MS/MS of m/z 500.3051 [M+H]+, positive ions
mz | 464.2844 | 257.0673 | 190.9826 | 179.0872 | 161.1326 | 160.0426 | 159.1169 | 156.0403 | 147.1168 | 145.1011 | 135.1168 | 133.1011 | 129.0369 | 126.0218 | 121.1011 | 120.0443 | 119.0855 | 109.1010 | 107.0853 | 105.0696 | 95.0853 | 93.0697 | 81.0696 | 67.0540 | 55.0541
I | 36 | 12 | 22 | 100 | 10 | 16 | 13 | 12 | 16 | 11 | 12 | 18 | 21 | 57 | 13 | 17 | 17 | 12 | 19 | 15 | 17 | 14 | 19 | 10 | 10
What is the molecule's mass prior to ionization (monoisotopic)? 499.2968
What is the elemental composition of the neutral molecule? C26H45NO6S
Which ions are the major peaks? 464.2844 C26H42NO4S+, 126.0218 C2H8NO3S+, 107.0853 C8H11+
NEUTRAL_LOSSES: H4O2 (two waters) to 464.2844
Which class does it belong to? Steroids and steroid derivatives / Bile acids, alcohols and derivatives
Pathway, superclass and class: Terpenoids; Steroids; Cholane steroids
Functional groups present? amide; alcohol; sulfonic acid; steroid-type tetracycle
Structure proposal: CC(CCC(=O)NCCS(=O)(=O)O)C1CCC2C3C(O)CC4CC(O)CCC4(C)C3CCC12C
Identify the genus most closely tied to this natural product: Homo
MS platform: Orbitrap ID-X
Energy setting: merged NCE 15/20/60
